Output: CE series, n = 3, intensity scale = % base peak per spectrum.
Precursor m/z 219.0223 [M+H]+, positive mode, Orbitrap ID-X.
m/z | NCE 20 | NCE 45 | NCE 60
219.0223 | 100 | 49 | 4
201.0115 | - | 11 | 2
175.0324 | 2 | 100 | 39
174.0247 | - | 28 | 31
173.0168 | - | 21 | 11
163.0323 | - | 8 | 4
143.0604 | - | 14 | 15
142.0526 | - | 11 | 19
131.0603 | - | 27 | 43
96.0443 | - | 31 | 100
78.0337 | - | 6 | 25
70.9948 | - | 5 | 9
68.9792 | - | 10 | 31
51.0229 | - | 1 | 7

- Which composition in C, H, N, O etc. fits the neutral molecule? C10H6N2O2S
- Elucidated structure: O=C(O)c1cc2c(nc3ccccn32)s1
